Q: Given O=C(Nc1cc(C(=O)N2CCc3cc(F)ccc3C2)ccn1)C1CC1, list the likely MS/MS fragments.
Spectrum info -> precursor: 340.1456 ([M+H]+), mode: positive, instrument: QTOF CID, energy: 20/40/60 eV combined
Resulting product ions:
# Intermediate [5-30%]
95.0611, 150.0705 [C9H9FN+], 322.1356 [C19H17FN3O+], 273.1191, 255.0934 [C15H12FN2O+], 123.0567
# Dominant [above 30% of base peak]
340.1461 [C19H19FN3O2+], 272.1203 [C15H15FN3O+]
Ion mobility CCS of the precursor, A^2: 188.2
